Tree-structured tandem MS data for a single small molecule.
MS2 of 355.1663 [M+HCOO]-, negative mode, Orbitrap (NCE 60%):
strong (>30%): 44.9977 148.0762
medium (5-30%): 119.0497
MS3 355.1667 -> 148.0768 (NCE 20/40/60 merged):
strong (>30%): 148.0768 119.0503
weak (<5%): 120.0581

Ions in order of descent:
C20H23N2O4- -(C11H13NO3)-> C9H10NO-
1. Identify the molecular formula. C19H22N2O2
2. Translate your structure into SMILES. Cc1cccc(CCNC(=O)N2CCc3ccc(O)cc3C2)c1
